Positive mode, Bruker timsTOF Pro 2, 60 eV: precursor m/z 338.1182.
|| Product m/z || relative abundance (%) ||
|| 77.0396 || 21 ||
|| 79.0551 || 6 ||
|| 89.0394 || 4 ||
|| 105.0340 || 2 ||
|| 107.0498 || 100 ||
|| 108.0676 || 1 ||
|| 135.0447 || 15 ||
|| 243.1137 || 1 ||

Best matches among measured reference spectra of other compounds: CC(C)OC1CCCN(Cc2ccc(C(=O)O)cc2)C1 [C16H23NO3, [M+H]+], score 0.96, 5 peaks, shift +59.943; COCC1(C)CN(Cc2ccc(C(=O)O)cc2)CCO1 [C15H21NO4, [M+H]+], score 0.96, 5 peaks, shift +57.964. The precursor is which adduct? [M+H]+. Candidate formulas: C12H20FN3O5S (+0.5 ppm), C17H21Cl2N3 (-1.0 ppm), C14H17FN5O2P (+1.6 ppm), C15H19N3O4S (+3.8 ppm); 67 CHNOPSFCl formulas within 10 ppm. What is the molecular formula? C15H19N3O4S. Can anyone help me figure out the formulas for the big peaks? 135.0447 C8H7O2+; 107.0498 C7H7O+; 89.0394 C7H5+; 79.0551 C6H7+; 77.0396 C6H5+. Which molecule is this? 4-{[1-methyl-2-(propan-2-yl)-1H-imidazole-4-sulfonamido]methyl}benzoic acid. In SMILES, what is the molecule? CC(C)c1nc(S(=O)(=O)NCc2ccc(C(=O)O)cc2)cn1C.
